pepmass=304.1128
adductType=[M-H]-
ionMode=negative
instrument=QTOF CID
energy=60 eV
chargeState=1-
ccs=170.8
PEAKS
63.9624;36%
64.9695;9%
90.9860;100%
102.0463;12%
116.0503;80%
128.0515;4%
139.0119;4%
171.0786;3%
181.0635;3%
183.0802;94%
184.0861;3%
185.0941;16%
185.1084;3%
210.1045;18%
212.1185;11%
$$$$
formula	C15H19N3O2S
smiles	c1ccc(C(CC)c2nnc3n2CCS(=O)(=O)CC3)cc1
